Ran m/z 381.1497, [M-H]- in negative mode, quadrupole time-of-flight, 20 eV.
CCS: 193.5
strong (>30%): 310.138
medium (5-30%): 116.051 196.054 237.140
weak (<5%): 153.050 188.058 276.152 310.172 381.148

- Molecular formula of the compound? C19H22N6OS
- Enter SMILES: CC(C)(NC(=O)NC(c1nccs1)C1CC1)c1cn(-c2ccccc2)nn1
